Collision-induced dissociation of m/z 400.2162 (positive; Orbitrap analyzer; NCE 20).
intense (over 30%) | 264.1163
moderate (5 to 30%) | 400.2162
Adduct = [M+H]+
Candidate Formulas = C21H29N5OS (-0.9 ppm), C23H30ClN3O (+3.0 ppm), C16H33NO10 (-3.8 ppm); 30 CHNOPSFCl formulas within 5 ppm
Formula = C21H29N5OS
Fragments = 264.1163 C13H18N3OS+
Smiles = CCC1CCCCN1c1cc(SCC(=O)Nc2ccc(N(C)C)cc2)ncn1
Name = N-[4-(DIMETHYLAMINO)PHENYL]-2-{[6-(2-ETHYLPIPERIDIN-1-YL)PYRIMIDIN-4-YL]SULFANYL}ACETAMIDE
